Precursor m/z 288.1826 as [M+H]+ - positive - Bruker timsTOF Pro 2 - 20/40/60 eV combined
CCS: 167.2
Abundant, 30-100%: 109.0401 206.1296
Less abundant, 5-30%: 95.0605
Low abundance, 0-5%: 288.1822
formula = C15H21N5O
fragments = 206.1296 C11H16N3O+, 109.0401 C5H5N2O+, 95.0605 C5H7N2+
smiles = Cc1cnn(CC2CCCCN2C(=O)c2ccnn2C)c1
name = 2-[(4-methyl-1H-pyrazol-1-yl)methyl]-1-(1-methyl-1H-pyrazole-5-carbonyl)piperidine
